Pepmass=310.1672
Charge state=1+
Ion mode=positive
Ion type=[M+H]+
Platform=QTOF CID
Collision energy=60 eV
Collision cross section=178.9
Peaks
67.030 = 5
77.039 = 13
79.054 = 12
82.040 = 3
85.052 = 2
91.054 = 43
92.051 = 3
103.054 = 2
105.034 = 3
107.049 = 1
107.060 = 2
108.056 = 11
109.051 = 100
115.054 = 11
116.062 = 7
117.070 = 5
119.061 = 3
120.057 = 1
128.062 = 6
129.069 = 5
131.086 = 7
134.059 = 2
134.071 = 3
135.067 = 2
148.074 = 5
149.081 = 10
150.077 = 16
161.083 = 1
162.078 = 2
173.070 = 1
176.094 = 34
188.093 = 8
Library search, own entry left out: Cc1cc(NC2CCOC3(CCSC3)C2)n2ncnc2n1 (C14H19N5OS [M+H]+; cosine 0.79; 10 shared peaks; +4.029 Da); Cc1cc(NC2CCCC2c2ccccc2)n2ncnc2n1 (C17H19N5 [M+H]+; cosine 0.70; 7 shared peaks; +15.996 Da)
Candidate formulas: C17H19N5O (+3.1 ppm), C9H20F5N5O (+3.6 ppm), C11H21F2N5O3 (-4.3 ppm), C15H29Cl2NO (-8.7 ppm); 20 CHNOPSFCl formulas within 10 ppm
Provide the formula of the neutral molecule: C17H19N5O
Product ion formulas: 188.093 C9H10N5+; 176.094 C8H10N5+; 150.077 C6H8N5+; 131.086 C10H11+; 115.054 C9H7+; 91.054 C7H7+; 79.054 C6H7+; 77.039 C6H5+
Are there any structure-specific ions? 91.054 = benzyl/tropylium, 77.039 = phenyl
What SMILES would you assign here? Cc1cc(NC2CCOC(c3ccccc3)C2)n2ncnc2n1
